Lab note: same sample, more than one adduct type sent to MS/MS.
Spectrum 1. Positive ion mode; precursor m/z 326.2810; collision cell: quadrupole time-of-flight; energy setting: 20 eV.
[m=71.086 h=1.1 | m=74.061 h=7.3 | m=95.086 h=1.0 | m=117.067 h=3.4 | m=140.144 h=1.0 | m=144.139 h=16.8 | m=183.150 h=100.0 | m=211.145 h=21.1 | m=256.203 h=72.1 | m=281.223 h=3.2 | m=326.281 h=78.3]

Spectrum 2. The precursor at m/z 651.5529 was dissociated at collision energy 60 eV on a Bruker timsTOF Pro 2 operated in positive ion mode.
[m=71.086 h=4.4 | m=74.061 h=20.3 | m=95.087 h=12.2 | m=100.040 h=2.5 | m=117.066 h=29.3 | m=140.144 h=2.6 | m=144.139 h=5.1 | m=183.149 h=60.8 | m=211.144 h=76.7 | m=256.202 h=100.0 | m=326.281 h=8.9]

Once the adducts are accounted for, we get 325.2737 from 326.2810 as [M+H]+, 325.2728 from 651.5529 as [2M+H]+.
Formula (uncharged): C18H35N3O2. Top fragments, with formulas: from the [2M+H]+ precursor, 256.202 C13H26N3O2+; 211.144 C11H19N2O2+; 183.149 C10H19N2O+; 117.066 C4H9N2O2+; 74.061 C3H8NO+. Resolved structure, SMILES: CCC(C)(C)OC1CN(C(=O)NC2CCC(CN(C)C)CC2)C1. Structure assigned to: N-{4-[(dimethylamino)methyl]cyclohexyl}-3-[(2-methylbutan-2-yl)oxy]azetidine-1-carboxamide.
